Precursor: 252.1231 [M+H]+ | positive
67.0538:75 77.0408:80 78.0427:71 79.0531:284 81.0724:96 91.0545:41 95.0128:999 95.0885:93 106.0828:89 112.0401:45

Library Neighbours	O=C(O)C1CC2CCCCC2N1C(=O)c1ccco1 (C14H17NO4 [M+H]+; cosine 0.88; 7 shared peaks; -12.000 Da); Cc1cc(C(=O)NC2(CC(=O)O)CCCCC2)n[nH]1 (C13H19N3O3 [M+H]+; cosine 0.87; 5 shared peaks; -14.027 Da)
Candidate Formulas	C13H17NO4 (+0.3 ppm), C11H19F2NOS (+1.1 ppm), C10H18FNO5 (-4.3 ppm), C7H18N5O3P (+4.4 ppm), C11H22FNS2 (-7.8 ppm); 10 CHNOPSFCl formulas within 10 ppm
Formula	C13H17NO4
Fragments	112.0401 C5H6NO2+; 95.0128 C5H3O2+; 91.0545 C7H7+; 79.0531 C6H7+; 67.0538 C5H7+
Smiles	O=C(O)CC1CCCCC1NC(=O)c1ccco1
Instrument	Bruker timsTOF Pro 2
Collision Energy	60 eV
Ccs	153.8
